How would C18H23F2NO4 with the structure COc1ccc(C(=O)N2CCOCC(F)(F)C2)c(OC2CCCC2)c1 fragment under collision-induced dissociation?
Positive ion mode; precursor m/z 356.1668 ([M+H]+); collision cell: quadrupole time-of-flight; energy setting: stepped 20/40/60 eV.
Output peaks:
95.0497 7
108.0211 2
151.0395 100
219.1019 12
288.1047 28
